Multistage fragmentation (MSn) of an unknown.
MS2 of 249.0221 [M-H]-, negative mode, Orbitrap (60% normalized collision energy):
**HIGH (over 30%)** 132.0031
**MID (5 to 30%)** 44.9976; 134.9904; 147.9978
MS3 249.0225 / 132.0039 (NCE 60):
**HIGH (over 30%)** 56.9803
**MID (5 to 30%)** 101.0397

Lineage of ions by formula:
C12H9O4S-, minus C4H5O4 gives C8H4S-
Q: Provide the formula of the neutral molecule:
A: C12H10O4S
Q: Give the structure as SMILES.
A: CCOC(=O)c1cc2ccc(C(=O)O)cc2s1
Q: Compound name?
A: BENZO[B]THIOPHENE-2,6-DICARBOXYLIC ACID 2-ETHYL ESTER
